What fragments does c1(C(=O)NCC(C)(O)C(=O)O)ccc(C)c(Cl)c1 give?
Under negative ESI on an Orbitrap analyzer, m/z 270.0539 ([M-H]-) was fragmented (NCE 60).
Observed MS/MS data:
>30% | 41.9981 [CNO-]	70.0293 [C3H4NO-]
5-30% | 44.9977 [CHO2-]	57.0341 [C3H5O-]	98.0242 [C4H4NO2-]
<5% | 59.0133 [C2H3O2-]
